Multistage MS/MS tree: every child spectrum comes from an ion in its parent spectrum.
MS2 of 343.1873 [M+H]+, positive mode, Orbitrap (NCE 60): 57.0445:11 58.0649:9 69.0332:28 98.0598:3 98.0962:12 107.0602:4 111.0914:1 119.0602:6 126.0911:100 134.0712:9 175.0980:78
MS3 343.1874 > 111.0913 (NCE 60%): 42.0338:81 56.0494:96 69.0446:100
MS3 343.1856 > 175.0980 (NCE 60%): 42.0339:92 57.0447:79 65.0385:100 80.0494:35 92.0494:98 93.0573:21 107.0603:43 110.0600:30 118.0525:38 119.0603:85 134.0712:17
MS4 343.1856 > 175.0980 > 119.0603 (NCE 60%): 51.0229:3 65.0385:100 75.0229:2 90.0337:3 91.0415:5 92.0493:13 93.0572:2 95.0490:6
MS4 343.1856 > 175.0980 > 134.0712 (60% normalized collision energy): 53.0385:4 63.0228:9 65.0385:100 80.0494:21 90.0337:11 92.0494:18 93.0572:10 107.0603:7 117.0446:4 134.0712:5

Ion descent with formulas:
C17H23N6O2+ -(C11H12N4O2)-> C6H11N2+
C17H23N6O2+ -(C8H12N2O2)-> C9H11N4+ -(C2H4N2)-> C7H7N2+
C17H23N6O2+ -(C8H12N2O2)-> C9H11N4+ -(C2H3N)-> C7H8N3+
{"formula": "C17H22N6O2", "smiles": "Cc1nc(-c2cccc(NC(=O)NC(C)CN3CCCC3=O)c2)n[nH]1"}
